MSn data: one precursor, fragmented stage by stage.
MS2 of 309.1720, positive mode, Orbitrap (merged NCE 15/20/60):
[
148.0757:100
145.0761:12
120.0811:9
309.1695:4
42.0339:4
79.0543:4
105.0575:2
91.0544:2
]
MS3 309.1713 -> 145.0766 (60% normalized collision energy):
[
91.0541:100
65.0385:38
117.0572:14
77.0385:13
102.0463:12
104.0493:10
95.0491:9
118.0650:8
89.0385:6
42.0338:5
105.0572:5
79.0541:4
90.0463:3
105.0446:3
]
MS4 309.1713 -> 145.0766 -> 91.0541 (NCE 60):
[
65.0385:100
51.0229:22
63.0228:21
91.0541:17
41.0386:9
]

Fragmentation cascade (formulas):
C18H21N4O+ -(C9H12N2O)-> C9H9N2+ -(C2H2N2)-> C7H7+
Adduct	[M+H]+
Formula	C18H20N4O
Smiles	CN(C)c1ccc(C(=O)NCc2nn(C)c3ccccc23)cc1
Name	4-(DIMETHYLAMINO)-N-[(1-METHYL-1H-INDAZOL-3-YL)METHYL]BENZAMIDE
